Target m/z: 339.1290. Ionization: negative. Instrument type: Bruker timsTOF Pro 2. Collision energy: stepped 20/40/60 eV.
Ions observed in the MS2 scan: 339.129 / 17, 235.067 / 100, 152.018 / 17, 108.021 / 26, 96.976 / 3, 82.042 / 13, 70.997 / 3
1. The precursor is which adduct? [M-H]-
2. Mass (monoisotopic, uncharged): 340.1358
3. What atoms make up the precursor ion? C18H19N4OS-
4. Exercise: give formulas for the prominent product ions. 235.067 C10H11N4OS-, 152.018 C7H6NOS-, 108.021 C4H2N3O-, 82.042 C3H4N3-
5. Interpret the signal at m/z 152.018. C7H6NOS-
6. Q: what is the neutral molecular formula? C18H20N4OS
7. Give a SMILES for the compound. CCc1nc(CC(=O)Nc2ccnn2CCc2ccccc2)cs1
